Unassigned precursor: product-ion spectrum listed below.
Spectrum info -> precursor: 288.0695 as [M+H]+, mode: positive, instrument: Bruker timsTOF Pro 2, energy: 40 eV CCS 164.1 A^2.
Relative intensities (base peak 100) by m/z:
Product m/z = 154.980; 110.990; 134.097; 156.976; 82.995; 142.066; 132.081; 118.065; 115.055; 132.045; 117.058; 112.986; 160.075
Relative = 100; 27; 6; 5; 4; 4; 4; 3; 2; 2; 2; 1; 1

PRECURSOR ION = C15H14NO3S+
FRAGMENTS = 154.980 C6H3O3S+, 142.066 C10H8N+, 134.097 C9H12N+, 132.081 C9H10N+, 110.990 C5H3OS+, 82.995 C4H3S+
FORMULA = C15H13NO3S
SMILES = CC1CN(C(=O)c2ccc(C(=O)O)s2)c2ccccc21
